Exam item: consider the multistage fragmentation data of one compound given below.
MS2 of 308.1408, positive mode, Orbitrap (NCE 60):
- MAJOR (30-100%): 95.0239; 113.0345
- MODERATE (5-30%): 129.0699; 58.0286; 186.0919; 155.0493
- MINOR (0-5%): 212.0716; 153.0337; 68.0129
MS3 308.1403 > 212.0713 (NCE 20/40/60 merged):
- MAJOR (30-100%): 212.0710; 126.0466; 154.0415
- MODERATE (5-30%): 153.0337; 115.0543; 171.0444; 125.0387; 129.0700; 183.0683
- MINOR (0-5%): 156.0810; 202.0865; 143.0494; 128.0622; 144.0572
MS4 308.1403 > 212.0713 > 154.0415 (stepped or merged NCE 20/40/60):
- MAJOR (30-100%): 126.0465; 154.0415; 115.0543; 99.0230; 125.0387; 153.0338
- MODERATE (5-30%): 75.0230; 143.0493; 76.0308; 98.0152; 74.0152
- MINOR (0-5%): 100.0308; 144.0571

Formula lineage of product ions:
C18H18N3O2+ -(C5H8N2)-> C13H10NO2+ -(C2H4NO)-> C11H6O+
Adduct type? [M+H]+. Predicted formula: C18H17N3O2. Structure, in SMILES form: CNC(=O)c1ccc2cc(C3(O)CCn4cncc43)ccc2c1. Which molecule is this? Orteronel.
